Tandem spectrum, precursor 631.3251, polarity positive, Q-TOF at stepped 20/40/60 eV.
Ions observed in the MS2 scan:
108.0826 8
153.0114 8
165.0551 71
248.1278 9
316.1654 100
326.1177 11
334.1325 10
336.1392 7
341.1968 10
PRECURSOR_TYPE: [2M+H]+. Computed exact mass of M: 315.1583. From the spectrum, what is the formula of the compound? C17H21N3O3. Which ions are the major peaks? 316.1654 C17H22N3O3+; 248.1278 C14H18NO3+; 165.0551 C9H9O3+; 108.0826 C7H10N+. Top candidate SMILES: C1(c2cn[nH]c2)CCCCN1C(=O)c1cc(OC)cc(OC)c1.
